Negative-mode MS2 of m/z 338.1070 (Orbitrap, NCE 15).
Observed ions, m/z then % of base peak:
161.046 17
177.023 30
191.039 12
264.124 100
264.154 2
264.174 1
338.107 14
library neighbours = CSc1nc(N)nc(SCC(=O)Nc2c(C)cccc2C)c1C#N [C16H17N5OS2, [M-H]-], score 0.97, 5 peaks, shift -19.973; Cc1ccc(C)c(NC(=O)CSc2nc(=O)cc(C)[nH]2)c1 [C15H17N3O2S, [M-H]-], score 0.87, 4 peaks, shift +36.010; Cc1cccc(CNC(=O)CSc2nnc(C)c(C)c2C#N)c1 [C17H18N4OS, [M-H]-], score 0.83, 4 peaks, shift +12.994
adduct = [M-H]-
formula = C17H17N5OS
smiles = Cc1ccc(C)c(NC(=O)CSc2ncnc3nc(C)ncc23)c1
